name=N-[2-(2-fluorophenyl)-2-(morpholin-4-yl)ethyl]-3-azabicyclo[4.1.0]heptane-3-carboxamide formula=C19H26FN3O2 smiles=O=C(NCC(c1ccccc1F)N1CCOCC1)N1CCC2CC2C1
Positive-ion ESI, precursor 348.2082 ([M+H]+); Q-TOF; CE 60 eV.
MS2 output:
[77.039 = 22 | 79.054 = 100 | 81.070 = 90 | 88.076 = 7 | 96.081 = 14 | 106.065 = 30 | 124.076 = 14 | 146.041 = 35]
